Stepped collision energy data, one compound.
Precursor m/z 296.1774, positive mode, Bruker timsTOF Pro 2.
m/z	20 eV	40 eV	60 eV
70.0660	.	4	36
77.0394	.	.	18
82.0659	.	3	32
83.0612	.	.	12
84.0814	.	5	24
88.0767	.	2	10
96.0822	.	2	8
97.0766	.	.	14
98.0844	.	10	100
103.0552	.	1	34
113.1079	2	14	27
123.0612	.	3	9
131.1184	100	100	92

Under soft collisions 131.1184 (C6H15N2O+) leads; under hard collisions 98.0844 (C5H10N2+) leads.
adduct	[M+H]+
fragments	131.1184 C6H15N2O+; 113.1079 C6H13N2+; 98.0844 C5H10N2+; 97.0766 C5H9N2+; 84.0814 C5H10N+; 83.0612 C4H7N2+; 82.0659 C5H8N+; 70.0660 C4H8N+
formula	C15H22FN3O2
smiles	Fc1ccc(CCNC(=O)N2CCN(C)C(CO)C2)cc1
